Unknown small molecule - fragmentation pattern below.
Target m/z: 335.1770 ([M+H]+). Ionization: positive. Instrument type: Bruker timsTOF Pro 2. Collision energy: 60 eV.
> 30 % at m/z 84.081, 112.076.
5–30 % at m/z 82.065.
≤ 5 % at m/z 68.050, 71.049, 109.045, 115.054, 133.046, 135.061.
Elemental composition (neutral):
C18H23FN2O3
2D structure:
CC1C(c2cccc(F)c2)OCCN1C(=O)C1CCCC(=O)N1C
